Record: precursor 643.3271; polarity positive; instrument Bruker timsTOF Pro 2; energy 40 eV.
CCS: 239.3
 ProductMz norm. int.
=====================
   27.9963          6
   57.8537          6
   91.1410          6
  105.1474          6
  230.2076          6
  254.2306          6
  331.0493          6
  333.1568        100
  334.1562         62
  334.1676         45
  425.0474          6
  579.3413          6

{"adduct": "[2M+Na]+", "neutral_mass": "310.1681", "formula": "C19H22N2O2", "rdbe": "10", "groups": "amide, benzene ring", "smiles": "c1(C)cccc(C2(NC(=O)c3ocnc3C3CC3)CCCC2)c1", "name": "4-cyclopropyl-N-[1-(3-methylphenyl)cyclopentyl]-1,3-oxazole-5-carboxamide"}
